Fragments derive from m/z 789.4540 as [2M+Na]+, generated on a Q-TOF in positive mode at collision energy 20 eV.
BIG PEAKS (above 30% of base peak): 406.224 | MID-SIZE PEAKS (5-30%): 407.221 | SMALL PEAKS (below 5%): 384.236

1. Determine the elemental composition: C21H29N5O2
2. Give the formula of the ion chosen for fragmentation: C42H58N10NaO4+
